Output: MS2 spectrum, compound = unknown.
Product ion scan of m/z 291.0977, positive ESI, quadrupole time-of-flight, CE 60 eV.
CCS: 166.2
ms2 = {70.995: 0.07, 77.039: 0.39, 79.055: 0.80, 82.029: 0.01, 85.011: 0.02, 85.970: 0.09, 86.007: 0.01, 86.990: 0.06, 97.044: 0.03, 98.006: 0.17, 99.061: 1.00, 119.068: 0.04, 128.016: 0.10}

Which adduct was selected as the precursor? [M+H]+. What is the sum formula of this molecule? C12H16F2N2O2S. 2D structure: C(O)c1csc(CNC(=O)C2CCC(F)(F)CC2)n1. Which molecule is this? 4,4-difluoro-N-{[4-(hydroxymethyl)-1,3-thiazol-2-yl]methyl}cyclohexane-1-carboxamide.
